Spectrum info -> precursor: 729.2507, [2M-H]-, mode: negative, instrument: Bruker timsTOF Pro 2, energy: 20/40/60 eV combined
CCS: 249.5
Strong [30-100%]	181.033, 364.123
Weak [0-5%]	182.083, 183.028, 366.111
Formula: C18H23NO5S
Groups: carboxylic acid; amide; sulfone; benzene ring; piperidine
Smiles: O=C(O)C1CCCN(C(=O)CCS(=O)(=O)c2ccc3c(c2)CCC3)C1
Name: 1-[3-(2,3-dihydro-1H-indene-5-sulfonyl)propanoyl]piperidine-3-carboxylic acid
